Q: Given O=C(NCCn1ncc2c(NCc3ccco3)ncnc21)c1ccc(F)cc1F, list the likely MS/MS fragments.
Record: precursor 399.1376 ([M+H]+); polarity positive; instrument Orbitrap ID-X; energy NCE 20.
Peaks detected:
faint: m/z 148.0618 [C6H6N5+]
moderate: m/z 184.0569 [C9H8F2NO+] / 331.1113 [C15H13F2N6O+]
intense: m/z 81.0334 [C5H5O+] / 216.0880 [C10H10N5O+] / 399.1375 [C19H17F2N6O2+]
